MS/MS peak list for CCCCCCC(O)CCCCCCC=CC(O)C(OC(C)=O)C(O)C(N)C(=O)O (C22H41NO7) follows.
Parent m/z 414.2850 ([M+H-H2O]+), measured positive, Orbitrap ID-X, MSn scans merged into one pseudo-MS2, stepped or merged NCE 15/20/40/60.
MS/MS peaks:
High: 396.2745 [C22H38NO5+]; 378.2639 [C22H36NO4+]; 104.0341 [C3H6NO3+]; 146.0447 [C5H8NO4+]; 336.2533 [C20H34NO3+]; 60.0443 [C2H6NO+]; 318.2429 [C20H32NO2+]; 67.0540 [C5H7+]; 319.2268 [C20H31O3+]; 58.0287 [C2H4NO+]; 360.2534 [C22H34NO3+]; 301.2164 [C20H29O2+]; 257.2263
Mid: 55.0541 [C4H7+]; 81.0697 [C6H9+]; 261.2213 [C18H29O+]; 334.2739 [C21H36NO2+]; 43.0179 [C2H3O+]; 95.0854 [C7H11+]; 79.0540 [C6H7+]
